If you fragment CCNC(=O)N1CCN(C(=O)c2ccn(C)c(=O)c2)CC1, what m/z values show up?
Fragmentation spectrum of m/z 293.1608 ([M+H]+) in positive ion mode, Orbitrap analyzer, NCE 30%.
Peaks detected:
strong (>30%): 222.1237 [C11H16N3O2+] 136.0392 [C7H6NO2+]
medium (5-30%): 179.0815 [C9H11N2O2+] 162.0549 [C9H8NO2+]
weak (<5%): 205.0972 [C11H13N2O2+] 85.0759 [C4H9N2+] 80.0494 [C5H6N+] 248.1030 [C12H14N3O3+]
